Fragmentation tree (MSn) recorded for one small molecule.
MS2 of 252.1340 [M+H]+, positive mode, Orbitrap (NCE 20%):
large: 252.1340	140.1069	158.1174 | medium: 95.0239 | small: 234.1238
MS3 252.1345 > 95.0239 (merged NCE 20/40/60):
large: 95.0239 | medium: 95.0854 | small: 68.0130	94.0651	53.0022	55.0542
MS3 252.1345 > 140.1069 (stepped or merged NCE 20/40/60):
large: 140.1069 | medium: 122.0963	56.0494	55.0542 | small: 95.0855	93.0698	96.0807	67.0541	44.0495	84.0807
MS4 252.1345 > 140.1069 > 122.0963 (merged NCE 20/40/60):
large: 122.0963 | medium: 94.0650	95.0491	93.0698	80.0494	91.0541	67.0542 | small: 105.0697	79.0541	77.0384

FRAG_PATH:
C12H18N3O3+ -(C8H15NO2)-> C4H3N2O+
C12H18N3O3+ -(C4H4N2O2)-> C8H14NO+ -(H2O)-> C8H12N+
Question: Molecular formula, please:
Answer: C12H17N3O3
Question: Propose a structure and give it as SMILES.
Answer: O=C(O)CCC1CCN(C(=O)c2cn[nH]c2)CC1
